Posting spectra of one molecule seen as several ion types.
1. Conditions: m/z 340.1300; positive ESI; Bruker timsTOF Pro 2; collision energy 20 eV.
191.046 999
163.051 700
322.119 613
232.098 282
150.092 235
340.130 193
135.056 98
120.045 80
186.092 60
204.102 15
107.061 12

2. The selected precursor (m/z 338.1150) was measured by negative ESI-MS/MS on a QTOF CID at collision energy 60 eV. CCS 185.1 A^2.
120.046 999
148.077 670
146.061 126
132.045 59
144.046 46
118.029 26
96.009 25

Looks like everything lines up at 339.1227 from 340.1300 as [M+H]+; 339.1223 from 338.1150 as [M-H]- neutral.
{"formula": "C18H17N3O4", "fragments": "from the [M-H]- precursor, 148.077 C9H10NO-, 146.061 C9H8NO-, 144.046 C9H6NO-, 132.045 C8H6NO-, 120.046 C7H6NO-", "smiles": "O=C(CCc1nc(-c2ccoc2)no1)N1CCCc2cccc(O)c21", "name": "3-[3-(furan-3-yl)-1,2,4-oxadiazol-5-yl]-1-(8-hydroxy-1,2,3,4-tetrahydroquinolin-1-yl)propan-1-one"}
